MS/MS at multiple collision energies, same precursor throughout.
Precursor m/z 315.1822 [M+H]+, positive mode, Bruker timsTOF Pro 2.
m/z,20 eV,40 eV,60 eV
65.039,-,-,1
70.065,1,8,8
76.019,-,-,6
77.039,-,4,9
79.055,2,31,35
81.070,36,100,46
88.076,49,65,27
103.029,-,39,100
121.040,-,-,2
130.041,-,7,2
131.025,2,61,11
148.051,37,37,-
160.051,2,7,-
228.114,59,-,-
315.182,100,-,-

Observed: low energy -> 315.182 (C17H23N4O2+) base peak; high energy -> 103.029 (C6H3N2+) base peak.
Question: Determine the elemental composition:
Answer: C17H22N4O2
Question: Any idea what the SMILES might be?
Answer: N#Cc1ccc(C(=O)NCC2(N3CCOCC3)CCCC2)nc1
